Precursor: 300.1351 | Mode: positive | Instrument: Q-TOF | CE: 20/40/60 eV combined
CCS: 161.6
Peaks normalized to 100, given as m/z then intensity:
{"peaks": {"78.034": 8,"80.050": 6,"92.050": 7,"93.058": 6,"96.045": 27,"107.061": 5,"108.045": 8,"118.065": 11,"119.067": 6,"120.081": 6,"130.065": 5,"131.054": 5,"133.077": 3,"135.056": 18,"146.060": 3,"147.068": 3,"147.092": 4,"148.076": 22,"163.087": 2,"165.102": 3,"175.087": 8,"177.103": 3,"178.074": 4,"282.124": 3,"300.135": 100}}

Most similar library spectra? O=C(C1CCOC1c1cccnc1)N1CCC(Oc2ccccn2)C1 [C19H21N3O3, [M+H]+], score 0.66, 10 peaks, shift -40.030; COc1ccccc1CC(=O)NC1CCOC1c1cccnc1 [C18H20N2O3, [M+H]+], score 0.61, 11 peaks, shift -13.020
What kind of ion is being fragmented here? [M+H]+
What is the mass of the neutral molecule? 299.1270
Candidate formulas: C16H17N3O3 (+2.8 ppm), C10H19F2N3O5 (-4.9 ppm), C11H23F2N3S2 (-7.8 ppm), C13H21N3O3S (-8.5 ppm); 30 CHNOPSFCl formulas within 10 ppm
Formula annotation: C16H17N3O3
Determine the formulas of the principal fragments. 148.076 C9H10NO+, 135.056 C7H7N2O+, 118.065 C8H8N+, 108.045 C6H6NO+, 96.045 C5H6NO+
Putative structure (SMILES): O=C(COc1cccnc1)NC1CCOC1c1cccnc1
Substance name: N-[(2R,3S)-2-(pyridin-3-yl)oxolan-3-yl]-2-(pyridin-3-yloxy)acetamide
